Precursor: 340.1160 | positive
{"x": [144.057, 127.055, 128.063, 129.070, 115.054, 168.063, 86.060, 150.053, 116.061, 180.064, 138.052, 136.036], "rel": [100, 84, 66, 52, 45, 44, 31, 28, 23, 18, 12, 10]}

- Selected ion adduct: [M+H]+
- Which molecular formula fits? C17H16F3NO3
- SMILES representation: O=C(COc1ccc2ccccc2c1)N1CCC(O)(C(F)(F)F)C1
- Instrument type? Bruker timsTOF Pro 2
- Which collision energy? 60 eV
- Collision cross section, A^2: 179.1
